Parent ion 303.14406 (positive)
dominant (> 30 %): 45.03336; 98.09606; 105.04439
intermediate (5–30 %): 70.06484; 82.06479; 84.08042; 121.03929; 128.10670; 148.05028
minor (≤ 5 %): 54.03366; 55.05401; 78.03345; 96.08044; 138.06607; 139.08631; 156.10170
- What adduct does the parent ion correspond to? [M+H]+
- Neutral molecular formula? C15H18N4O3
- Fragment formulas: 105.04439 C6H5N2+; 98.09606 C6H12N+; 45.03336 C2H5O+
- Proposed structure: COCC(=O)N1CCCCC1c1nc(-c2cccnc2)no1
- Title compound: 2-METHOXY-1-{2-[3-(PYRIDIN-3-YL)-1,2,4-OXADIAZOL-5-YL]PIPERIDIN-1-YL}ETHAN-1-ONE
- Which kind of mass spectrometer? Orbitrap ID-X
- CE: 60% (normalized)
